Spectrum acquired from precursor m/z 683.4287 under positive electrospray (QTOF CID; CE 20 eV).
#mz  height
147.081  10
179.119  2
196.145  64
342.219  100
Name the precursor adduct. [2M+H]+
Best-fit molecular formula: C20H27N3O2
Identify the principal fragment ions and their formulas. 342.219 C20H28N3O2+; 196.145 C10H18N3O+; 147.081 C10H11O+
Molecular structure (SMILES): CCC(CC)n1nc(C(=O)NC2CCOc3c(C)cccc32)cc1C
What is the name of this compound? 5-methyl-N-[(4R)-8-methyl-3,4-dihydro-2H-1-benzopyran-4-yl]-1-(pentan-3-yl)-1H-pyrazole-3-carboxamide
